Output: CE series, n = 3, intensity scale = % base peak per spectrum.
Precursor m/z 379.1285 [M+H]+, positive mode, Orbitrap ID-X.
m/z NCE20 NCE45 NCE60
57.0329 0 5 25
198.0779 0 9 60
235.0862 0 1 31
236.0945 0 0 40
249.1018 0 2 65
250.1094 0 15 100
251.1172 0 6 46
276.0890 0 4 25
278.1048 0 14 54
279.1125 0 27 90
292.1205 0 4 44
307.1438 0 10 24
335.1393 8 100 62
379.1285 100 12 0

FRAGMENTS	335.1393 C20H19N2O3+; 307.1438 C19H19N2O2+; 292.1205 C18H16N2O2+; 279.1125 C17H15N2O2+; 278.1048 C17H14N2O2+; 276.0890 C17H12N2O2+; 251.1172 C16H15N2O+; 249.1018 C16H13N2O+
FORMULA	C21H18N2O5
CLASS	Alkaloids and derivatives > Camptothecins
NAME	10-Methoxycamptothecin
SMILES	CCC1(O)C(=O)OCc2c1cc1n(c2=O)Cc2cc3cc(OC)ccc3nc2-1
REPORTED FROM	Nicotiana tabacum, Camptotheca acuminata
